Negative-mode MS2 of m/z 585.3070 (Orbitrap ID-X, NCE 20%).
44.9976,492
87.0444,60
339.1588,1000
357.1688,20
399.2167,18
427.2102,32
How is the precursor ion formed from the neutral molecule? [M+HCOO]-. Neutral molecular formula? C32H44O7. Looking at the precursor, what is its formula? C33H45O9-. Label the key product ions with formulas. 339.1588 C21H23O4-, 44.9976 CHO2-. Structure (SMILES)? CC(C)C(=O)OCC(=O)C12OC(C3CCCCC3)OC1CC1C3CCC4=CC(=O)C=CC4(C)C3C(O)CC12C. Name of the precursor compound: Ciclesonide.
